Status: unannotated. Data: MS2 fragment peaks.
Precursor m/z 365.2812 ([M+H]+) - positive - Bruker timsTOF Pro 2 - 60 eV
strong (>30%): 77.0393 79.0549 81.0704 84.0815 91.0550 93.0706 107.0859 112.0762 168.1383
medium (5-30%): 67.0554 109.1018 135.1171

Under [M+H]+, neutral M equals 365.2812 - 1.0073 = 364.2739 Da.
There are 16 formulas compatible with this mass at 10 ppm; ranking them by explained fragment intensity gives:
C21H36N2O3 +3.7 ppm, 100%
C19H33FN6 -3.2 ppm, 88%
C26H36O -7.4 ppm, 66%
C16H34F2N6O -6.3 ppm, 59%
C14H33FN8O2 +7.9 ppm, 59%
We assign C21H36N2O3, which fits the MS/MS peaks best (+3.7 ppm; RDBE = 5).
Assigned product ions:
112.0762 C6H10NO+, loss of C15H27NO2
93.0706 C7H9+, loss of C14H28N2O3
91.0550 C7H7+, loss of C14H30N2O3
84.0815 C5H10N+, loss of C16H27NO3; tetrahydropyridinium (piperidine type)
81.0704 C6H9+, loss of C15H28N2O3
79.0549 C6H7+, loss of C15H30N2O3
77.0393 C6H5+, loss of C15H32N2O3
Verdict: CC(C)(C)C(=O)N1CCCC(C(=O)NC2CCOC3(CCCCC3)C2)C1 (formula C21H36N2O3).
